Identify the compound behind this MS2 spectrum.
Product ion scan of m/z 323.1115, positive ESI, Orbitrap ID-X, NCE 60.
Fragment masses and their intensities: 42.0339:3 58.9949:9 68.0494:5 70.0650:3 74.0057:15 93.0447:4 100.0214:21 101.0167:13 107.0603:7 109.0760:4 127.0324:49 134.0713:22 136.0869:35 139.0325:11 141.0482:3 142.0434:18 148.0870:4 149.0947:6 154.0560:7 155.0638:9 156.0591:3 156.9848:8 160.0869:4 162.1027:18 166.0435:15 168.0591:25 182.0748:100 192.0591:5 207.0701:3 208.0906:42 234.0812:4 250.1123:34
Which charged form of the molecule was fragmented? [M+H]+. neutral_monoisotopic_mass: 322.1034. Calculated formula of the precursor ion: C13H19N6S2+. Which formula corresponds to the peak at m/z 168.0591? C7H10N3S+. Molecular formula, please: C13H18N6S2. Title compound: 4-methyl-6-[4-(3-methyl-1,2,4-thiadiazol-5-yl)piperazin-1-yl]-2-(methylsulfanyl)pyrimidine. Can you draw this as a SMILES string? CSc1nc(C)cc(N2CCN(c3nc(C)ns3)CC2)n1.
